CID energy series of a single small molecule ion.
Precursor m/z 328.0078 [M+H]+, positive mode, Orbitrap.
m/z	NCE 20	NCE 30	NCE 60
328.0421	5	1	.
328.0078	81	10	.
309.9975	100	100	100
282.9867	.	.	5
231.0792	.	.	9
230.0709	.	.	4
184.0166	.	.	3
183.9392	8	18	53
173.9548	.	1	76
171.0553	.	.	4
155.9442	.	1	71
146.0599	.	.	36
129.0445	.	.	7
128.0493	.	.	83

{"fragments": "309.9975 C15H9BrN3+, 183.9392 C6H3BrNO+, 155.9442 C5H3BrN+, 128.0493 C9H6N+", "formula": "C15H10BrN3O", "smiles": "O=C(Nc1cccc2cccnc12)c1cncc(Br)c1"}
